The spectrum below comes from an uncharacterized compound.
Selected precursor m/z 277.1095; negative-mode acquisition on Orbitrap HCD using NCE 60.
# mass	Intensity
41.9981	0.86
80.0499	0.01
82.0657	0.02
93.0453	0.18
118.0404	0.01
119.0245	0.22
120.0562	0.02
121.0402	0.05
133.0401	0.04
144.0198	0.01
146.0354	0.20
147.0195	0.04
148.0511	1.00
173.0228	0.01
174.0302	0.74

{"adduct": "[M-H]-", "formula": "C13H15FN4O2", "smiles": "O=C1NCc2cc(NC(=O)N3CCCC(F)C3)cnc21"}
